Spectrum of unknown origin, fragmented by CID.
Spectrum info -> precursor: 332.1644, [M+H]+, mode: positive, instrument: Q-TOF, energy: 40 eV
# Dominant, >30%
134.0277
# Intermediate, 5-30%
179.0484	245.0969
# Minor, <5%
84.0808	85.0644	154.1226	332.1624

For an [M+H]+ ion, the uncharged species has mass 332.1644 - 1.0073 = 331.1571 Da.
Neutral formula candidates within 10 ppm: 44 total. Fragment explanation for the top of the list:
C13H23FN5O2P -0.7 ppm, 100%
C12H19F2N7O2 +0.9 ppm, 100%
C14H25N3O4S +1.6 ppm, 100%
C15H18FN7O +4.3 ppm, 100%
C10H18F5N7 +8.3 ppm, 100%
Tie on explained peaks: C14H25N3O4S vs C10H18F5N7. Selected C14H25N3O4S at +1.6 ppm, RDBE 4.
Key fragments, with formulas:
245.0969 C10H17N2O3S+, loss of C4H9NO
179.0484 C5H11N2O3S+, loss of C9H15NO
134.0277 C4H8NO2S+, loss of C10H18N2O2
Structural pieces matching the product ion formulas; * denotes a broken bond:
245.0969 *C1CCCC1NC(=O)CN1CCCS1(=O)=O
179.0484 *NC(=O)CN1CCCS1(=O)=O
134.0277 *CN1CCCS1(=O)=O
The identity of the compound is O=C(CN1CCCS1(=O)=O)NC1CCCC1N1CCC(O)C1, formula C14H25N3O4S.
